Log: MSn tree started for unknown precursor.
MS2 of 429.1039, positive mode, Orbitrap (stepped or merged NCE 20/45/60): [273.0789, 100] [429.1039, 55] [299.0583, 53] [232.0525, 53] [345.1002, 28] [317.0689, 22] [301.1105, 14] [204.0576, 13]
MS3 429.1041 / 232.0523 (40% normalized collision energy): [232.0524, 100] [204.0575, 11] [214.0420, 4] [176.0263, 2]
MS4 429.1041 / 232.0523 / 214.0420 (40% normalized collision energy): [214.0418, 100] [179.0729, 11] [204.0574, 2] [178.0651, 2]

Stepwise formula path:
C22H22ClN2O3S+, minus C9H11NO2S gives C13H11ClNO+, minus H2O gives C13H9ClN+
Identify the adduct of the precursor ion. [M+H]+. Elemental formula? C22H21ClN2O3S. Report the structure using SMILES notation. CCOC(=O)C1=C(N)N(c2ccc(Cl)cc2)C2=C(C(=O)CCC2)C1c1cccs1.
